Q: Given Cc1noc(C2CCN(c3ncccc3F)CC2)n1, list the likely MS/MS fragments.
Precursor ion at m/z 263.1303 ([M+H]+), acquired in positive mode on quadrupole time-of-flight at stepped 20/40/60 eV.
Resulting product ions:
76.019 58
83.024 34
96.025 299
98.060 46
112.043 54
113.051 56
123.036 40
125.052 596
137.051 48
149.052 35
151.067 165
177.083 243
179.099 114
193.078 35
207.094 73
263.131 999
CCS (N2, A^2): 155.5
